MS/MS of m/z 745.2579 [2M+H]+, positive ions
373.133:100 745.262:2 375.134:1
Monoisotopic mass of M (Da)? 372.1256. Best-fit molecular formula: C18H20N4O3S. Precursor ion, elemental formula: C36H41N8O6S2+. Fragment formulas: 373.133 C18H21N4O3S+. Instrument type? Bruker timsTOF Pro 2. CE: 20 eV. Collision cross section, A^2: 265.8.
